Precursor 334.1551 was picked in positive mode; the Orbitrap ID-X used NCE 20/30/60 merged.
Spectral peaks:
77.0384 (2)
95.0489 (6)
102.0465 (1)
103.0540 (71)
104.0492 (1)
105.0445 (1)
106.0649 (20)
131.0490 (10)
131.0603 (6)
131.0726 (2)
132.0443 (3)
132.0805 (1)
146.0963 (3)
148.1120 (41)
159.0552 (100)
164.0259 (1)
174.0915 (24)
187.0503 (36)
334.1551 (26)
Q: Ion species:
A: [M+H]+
Q: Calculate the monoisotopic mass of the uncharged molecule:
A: 333.1477
Q: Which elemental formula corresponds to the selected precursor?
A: C20H20N3O2+
Q: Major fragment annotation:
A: 187.0503 C10H7N2O2+, 174.0915 C11H12NO+, 159.0552 C9H7N2O+, 148.1120 C10H14N+, 131.0603 C8H7N2+, 131.0490 C9H7O+, 106.0649 C7H8N+, 103.0540 C8H7+
Q: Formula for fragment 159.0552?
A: C9H7N2O+
Q: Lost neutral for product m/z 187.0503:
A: C10H13N
Q: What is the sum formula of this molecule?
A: C20H19N3O2
Q: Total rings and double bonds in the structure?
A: 13
Q: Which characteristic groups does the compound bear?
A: amide; benzene ring
Q: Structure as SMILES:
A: CC1Cc2ccccc2N(C(=O)Cc2n[nH]c(=O)c3ccccc23)C1
